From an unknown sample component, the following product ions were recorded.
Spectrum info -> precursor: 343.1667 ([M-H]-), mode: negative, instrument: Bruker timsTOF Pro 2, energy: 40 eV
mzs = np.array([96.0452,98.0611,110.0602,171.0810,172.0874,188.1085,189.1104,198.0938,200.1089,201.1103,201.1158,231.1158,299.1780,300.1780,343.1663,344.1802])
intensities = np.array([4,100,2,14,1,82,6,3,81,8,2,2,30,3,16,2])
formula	C19H24N2O4
groups	carboxylic acid; amide; lactam; benzene ring; piperidine
smiles	O=C(O)C1CCN(C(=O)c2ccc(CN3CCCCC3=O)cc2)CC1
